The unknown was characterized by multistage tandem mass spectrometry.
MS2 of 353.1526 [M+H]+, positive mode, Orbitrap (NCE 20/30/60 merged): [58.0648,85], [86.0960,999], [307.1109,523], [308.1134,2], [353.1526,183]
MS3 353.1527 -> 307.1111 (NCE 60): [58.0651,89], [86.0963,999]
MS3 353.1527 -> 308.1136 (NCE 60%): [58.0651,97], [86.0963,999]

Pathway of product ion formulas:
C17H25N2O4S+ -(C2H6O)-> C15H19N2O3S+
Q: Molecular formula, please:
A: C17H24N2O4S
Q: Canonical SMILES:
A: CCN(CC)CC(=O)Nc1sc2c(c1C(=O)OCC)CCCC2=O
Q: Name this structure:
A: ethyl 2-{[(diethylamino)acetyl]amino}-7-oxo-4,5,6,7-tetrahydro-1-benzothiophene-3-carboxylate
